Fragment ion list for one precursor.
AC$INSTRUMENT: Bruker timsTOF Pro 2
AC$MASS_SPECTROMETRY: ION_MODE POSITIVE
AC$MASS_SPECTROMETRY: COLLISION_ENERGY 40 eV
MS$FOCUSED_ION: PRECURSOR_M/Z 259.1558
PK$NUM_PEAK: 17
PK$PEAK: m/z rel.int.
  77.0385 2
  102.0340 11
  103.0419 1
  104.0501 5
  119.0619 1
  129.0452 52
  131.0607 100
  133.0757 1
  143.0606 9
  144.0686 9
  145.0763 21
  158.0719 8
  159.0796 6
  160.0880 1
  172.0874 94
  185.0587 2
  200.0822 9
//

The [M+H]+ assignment implies a neutral mass of 259.1558 - 1.0073 = 258.1485 Da.
10 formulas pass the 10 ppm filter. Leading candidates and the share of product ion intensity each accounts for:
C6H20ClFN8 +0.7 ppm, 3%
C14H18N4O +1.8 ppm, 99%
C12H23N2O2P -4.6 ppm, 3%
C9H18F4N4 +6.8 ppm, 30%
C7H15FN10 +7.8 ppm, 93%
Highest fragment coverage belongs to C14H18N4O, which deviates by +1.8 ppm and has RDBE 8.
Annotated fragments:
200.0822 C11H10N3O+, loss of C3H9N
172.0874 C10H10N3+, loss of C4H9NO
158.0719 C9H8N3+, loss of C5H11NO
143.0606 C9H7N2+, loss of C5H12N2O
131.0607 C8H7N2+, loss of C6H12N2O
129.0452 C8H5N2+, loss of C6H14N2O
Substructures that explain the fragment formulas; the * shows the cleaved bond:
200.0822 *C(=O)CN(C)c1cnc2ccccc2n1
172.0874 *CN(C)c1cnc2ccccc2n1
158.0719 *N(C)c1cnc2ccccc2n1
131.0607 *c1cnc2ccccc2n1
Note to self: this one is CC(C)NC(=O)CN(C)c1cnc2ccccc2n1, C14H18N4O.
